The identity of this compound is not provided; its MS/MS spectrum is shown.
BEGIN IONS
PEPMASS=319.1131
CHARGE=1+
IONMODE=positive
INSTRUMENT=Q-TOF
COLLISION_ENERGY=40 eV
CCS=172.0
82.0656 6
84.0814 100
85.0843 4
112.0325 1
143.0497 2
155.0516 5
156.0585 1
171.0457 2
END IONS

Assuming [M+H]+, subtracting the adduct gives 319.1131 - 1.0073 = 318.1058 Da for the neutral.
Formula: C13H19FN2O4S, +2.7 ppm, RDBE 5 (one of 65 candidates at 10 ppm).
Observed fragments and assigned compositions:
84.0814 C5H10N+, loss of C8H10FNO4S; tetrahydropyridinium (piperidine type)
82.0656 C5H8N+, loss of C8H12FNO4S
All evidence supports C13H19FN2O4S with the connectivity COc1cc(F)c(S(=O)(=O)NC2CCNCC2)cc1OC.
